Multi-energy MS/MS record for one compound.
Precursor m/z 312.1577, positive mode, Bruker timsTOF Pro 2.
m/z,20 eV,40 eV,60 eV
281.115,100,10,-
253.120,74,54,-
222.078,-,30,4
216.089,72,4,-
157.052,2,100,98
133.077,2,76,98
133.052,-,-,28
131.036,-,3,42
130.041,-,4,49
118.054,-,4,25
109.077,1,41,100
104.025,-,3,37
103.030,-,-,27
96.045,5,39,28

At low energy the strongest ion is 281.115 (C14H13N6O+), but at high energy 109.077 (C6H9N2+) outgrows it.
- What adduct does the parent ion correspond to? [M+H]+
- What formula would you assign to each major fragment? 281.115 C14H13N6O+; 253.120 C13H13N6+; 222.078 C12H8N5+; 216.089 C10H10N5O+; 157.052 C8H5N4+; 133.077 C8H9N2+; 133.052 C6H5N4+; 131.036 C6H3N4+
- Assigned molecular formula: C15H17N7O
- Structure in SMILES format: Cc1c(C2C(Nc3cnc(C#N)cn3)CC(=O)N2C)cnn1C
- Identity: 5-{[(2S,3R)-2-(1,5-dimethyl-1H-pyrazol-4-yl)-1-methyl-5-oxopyrrolidin-3-yl]amino}pyrazine-2-carbonitrile
